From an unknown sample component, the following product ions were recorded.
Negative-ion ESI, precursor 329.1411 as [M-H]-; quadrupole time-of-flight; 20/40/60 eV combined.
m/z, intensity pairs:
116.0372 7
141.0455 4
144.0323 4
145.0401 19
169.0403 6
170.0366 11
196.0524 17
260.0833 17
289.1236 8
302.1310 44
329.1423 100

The [M-H]- assignment implies a neutral mass of 329.1411 + 1.0073 = 330.1484 Da.
Within 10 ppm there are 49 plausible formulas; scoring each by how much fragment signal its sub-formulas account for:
C20H18N4O +1.0 ppm, 100%
C15H18F4N4 +4.9 ppm, 100%
C13H15FN10 +5.6 ppm, 100%
Fragment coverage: C20H18N4O equals C15H18F4N4. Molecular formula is C20H18N4O (+1.0 ppm, RDBE 14).
Main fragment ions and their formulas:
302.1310 C19H16N3O-, loss of hydrogen cyanide (CHN)
289.1236 C18H15N3O-, loss of C2H2N
260.0833 C16H10N3O-, loss of C4H7N
196.0524 C11H6N3O-, loss of C9H11N
170.0366 C9H4N3O-, loss of C11H13N
169.0403 C10H5N2O-, loss of C10H12N2
145.0401 C8H5N2O-, loss of C12H12N2
144.0323 C8H4N2O-, loss of C12H13N2
116.0372 C7H4N2-, loss of C13H13N2O
Fragment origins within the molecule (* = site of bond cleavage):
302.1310 *Cn1c(CN2CCCc3ccccc32)nc2ccccc2c1=O
289.1236 *n1c(CN2CCCc3ccccc32)nc2ccccc2c1=O
196.0524 *Cc1nc2ccccc2c(=O)n1CC#N
169.0403 *Cc1nc2ccccc2c(=O)n1C*
So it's c1(=O)c2ccccc2nc(CN2CCCc3ccccc32)n1CC#N, which fits C20H18N4O.
